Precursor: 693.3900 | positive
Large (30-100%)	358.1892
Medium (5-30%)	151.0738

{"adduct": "[2M+Na]+", "formula": "C21H25N3O", "instrument": "Bruker timsTOF Pro 2", "collision_energy": "40 eV", "ccs": "267.9"}
